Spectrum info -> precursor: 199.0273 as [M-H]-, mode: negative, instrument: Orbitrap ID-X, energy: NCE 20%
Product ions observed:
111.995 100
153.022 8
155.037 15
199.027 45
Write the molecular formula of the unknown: C8H9ClN2O2. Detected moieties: carboxylic acid, pyridine, aryl chloride. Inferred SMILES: N(C)(CC(=O)O)c1ccc(Cl)cn1.
